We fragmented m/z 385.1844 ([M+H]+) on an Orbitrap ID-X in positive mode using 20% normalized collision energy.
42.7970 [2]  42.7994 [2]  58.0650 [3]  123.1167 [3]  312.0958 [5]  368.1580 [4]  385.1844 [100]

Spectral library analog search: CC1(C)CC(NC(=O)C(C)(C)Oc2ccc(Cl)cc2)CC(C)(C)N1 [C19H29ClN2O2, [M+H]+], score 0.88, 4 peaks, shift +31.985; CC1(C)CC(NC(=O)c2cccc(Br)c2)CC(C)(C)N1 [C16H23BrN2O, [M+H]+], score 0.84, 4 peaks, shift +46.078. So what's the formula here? C19H33BrN2O. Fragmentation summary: 368.1580 C19H31BrNO+, 312.0958 C15H23BrNO+, 58.0650 C3H8N+. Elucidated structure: CC1(C)CC(NC(=O)C23CCC(C)(C2Br)C3(C)C)CC(C)(C)N1.
